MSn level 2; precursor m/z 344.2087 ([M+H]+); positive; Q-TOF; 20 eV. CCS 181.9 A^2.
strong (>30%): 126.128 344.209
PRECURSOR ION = C18H26N5O2+
FORMULA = C18H25N5O2
RDBE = 9
NAME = 2-(azepan-1-yl)-N-{2-[5-(pyridin-2-yl)-1,2,4-oxadiazol-3-yl]ethyl}propanamide
SMILES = CC(C(=O)NCCc1noc(-c2ccccn2)n1)N1CCCCCC1
